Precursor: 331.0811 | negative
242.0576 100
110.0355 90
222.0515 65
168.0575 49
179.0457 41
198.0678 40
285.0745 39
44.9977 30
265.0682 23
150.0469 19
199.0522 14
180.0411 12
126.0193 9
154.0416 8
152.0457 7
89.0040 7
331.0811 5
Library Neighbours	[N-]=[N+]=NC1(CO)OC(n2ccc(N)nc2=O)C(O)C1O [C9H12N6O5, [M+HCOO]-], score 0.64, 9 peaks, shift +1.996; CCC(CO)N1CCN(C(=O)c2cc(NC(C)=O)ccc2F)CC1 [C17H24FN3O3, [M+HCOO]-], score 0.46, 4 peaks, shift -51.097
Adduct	[M+HCOO]-
Candidate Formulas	C9H11FN6O4 (+1.1 ppm), C11H15ClN4O3 (-1.3 ppm), C6H16Cl2N8O (+1.7 ppm), C10H19ClO7 (+3.4 ppm); 22 CHNOPSFCl formulas within 5 ppm
Formula	C9H11FN6O4
Smiles	[N-]=[N+]=NC1(CO)OC(n2ccc(N)nc2=O)C(F)C1O
Name	Azvudine
Instrument	Orbitrap ID-X
Collision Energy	15% (normalized)
